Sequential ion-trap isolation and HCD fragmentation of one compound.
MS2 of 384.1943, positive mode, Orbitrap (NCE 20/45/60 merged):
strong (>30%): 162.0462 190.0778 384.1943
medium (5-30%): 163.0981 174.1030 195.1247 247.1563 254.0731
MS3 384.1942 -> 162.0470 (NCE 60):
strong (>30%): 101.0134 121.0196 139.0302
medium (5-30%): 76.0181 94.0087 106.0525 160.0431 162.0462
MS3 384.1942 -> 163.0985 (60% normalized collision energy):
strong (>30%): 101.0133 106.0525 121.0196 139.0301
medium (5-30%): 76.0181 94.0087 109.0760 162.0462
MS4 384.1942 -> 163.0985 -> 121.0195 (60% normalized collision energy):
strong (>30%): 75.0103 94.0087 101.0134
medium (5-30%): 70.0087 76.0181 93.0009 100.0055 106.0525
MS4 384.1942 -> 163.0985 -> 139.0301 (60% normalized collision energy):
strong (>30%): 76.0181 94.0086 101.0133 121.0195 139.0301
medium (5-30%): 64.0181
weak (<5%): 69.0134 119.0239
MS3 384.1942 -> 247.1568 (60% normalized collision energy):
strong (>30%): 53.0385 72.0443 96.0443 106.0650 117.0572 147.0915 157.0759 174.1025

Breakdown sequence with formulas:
C19H23FN7O+ -(C11H18N4O)-> C8H5FN3+
C19H23FN7O+ -(C6H4FN3)-> C13H19N4O+
{"adduct": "[M+H]+", "formula": "C19H22FN7O", "smiles": "Cc1nc(C(=O)N(C)C)nc(N2CCC(Nc3ncc(C#N)cc3F)C2)c1C"}
